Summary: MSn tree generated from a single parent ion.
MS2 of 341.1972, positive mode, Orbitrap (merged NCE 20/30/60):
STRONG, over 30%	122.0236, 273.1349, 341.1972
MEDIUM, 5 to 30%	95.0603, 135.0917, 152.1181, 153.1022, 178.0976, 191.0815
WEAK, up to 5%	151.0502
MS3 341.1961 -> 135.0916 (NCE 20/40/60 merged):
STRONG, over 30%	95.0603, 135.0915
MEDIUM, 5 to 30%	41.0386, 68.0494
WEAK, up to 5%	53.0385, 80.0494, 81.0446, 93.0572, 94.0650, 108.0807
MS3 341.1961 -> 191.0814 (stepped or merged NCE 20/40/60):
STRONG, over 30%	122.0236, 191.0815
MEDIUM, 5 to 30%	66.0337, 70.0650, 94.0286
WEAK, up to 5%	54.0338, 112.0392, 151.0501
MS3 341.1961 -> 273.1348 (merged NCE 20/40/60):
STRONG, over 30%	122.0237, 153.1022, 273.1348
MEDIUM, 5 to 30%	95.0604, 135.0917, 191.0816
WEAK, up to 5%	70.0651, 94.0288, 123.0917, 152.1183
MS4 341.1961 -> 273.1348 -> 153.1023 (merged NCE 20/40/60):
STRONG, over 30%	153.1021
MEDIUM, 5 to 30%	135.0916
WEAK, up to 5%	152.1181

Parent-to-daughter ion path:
C19H25N4O2+ -(C11H14N2O2)-> C8H11N2+
C19H25N4O2+ -(C9H14N2)-> C10H11N2O2+
C19H25N4O2+ -(C5H8)-> C14H17N4O2+
{"adduct": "[M+H]+", "formula": "C19H24N4O2", "smiles": "Cc1cnn(CC2CN(C(=O)c3ccc(OC4CCCC4)nc3)C2)c1", "name": "2-(cyclopentyloxy)-5-{3-[(4-methyl-1H-pyrazol-1-yl)methyl]azetidine-1-carbonyl}pyridine"}
